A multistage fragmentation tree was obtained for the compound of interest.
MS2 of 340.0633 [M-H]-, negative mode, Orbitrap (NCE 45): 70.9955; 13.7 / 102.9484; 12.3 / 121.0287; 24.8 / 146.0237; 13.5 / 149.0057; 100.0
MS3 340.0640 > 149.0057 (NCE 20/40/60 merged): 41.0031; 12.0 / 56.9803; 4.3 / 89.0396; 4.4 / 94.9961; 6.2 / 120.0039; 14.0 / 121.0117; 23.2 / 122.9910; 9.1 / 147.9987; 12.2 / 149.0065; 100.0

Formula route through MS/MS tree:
C18H14NO4S- -(C10H9NO3)-> C8H5OS-
Q: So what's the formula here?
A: C18H15NO4S
Q: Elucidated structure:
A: c1cc(C(=O)NCc2cc(-c3ccoc3)cs2)ccc1C(=O)OC
